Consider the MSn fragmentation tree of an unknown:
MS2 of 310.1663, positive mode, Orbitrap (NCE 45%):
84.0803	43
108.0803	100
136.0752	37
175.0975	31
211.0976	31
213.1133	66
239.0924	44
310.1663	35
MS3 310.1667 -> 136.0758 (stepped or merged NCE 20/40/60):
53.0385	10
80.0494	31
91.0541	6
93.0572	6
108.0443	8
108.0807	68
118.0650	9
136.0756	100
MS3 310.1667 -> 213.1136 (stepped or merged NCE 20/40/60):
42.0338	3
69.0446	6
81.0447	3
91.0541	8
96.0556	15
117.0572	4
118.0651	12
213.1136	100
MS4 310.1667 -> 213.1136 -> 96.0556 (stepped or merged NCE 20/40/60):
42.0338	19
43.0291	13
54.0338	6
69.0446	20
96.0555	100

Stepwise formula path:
C17H20N5O+ -(C5H7NO)-> C12H13N4+
adduct	[M+H]+
formula	C17H19N5O
smiles	C1CCN(Cc2cc(=O)n3[nH]c(-c4cccc(C)c4)nc3n2)C1
name	2-(3-METHYLPHENYL)-5-[(PYRROLIDIN-1-YL)METHYL]-4H,7H-[1,2,4]TRIAZOLO[1,5-A]PYRIMIDIN-7-ONE
